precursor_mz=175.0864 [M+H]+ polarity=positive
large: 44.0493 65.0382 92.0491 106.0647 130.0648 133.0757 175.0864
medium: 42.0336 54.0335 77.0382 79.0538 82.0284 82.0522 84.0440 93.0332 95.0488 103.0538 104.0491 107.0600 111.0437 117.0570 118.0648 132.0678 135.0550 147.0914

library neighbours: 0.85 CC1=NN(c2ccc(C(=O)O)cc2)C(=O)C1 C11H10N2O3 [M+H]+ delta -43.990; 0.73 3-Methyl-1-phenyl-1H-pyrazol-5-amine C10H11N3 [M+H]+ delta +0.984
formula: C10H10N2O
fragments: 133.0757 C8H9N2+, 130.0648 C9H8N+, 106.0647 C7H8N+, 92.0491 C6H6N+, 44.0493 C2H6N+
neutral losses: CH3NO (formamide (or NH3 + CO)) to 130.0648
class: Azolines / Pyrazolines
np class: Alkaloids / Anthranilic acid alkaloids / Quinazoline alkaloids
groups: lactam, benzene ring
smiles: CC1=NN(c2ccccc2)C(=O)C1
name: edaravone
reported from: Homo sapiens
instrument: Orbitrap ID-X
collision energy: NCE 45%
